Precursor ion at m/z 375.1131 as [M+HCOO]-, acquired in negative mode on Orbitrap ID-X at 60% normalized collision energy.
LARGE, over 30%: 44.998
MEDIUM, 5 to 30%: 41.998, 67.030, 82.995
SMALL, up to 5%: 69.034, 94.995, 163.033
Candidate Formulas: C16H18N4O2S (-0.5 ppm), C14H20FN2O4P (+1.3 ppm), C9H21ClFN6O2P (+3.9 ppm), C13H24F2O3S2 (+4.3 ppm); 32 CHNOPSFCl formulas within 5 ppm
Formula: C16H18N4O2S
Fragments: 82.995 C4H3S-; 67.030 C3H3N2-; 41.998 CNO-
Diagnostic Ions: 41.998 = cyanate
Smiles: Cc1noc(C)c1CC(=O)NCC(c1cccs1)n1cccn1
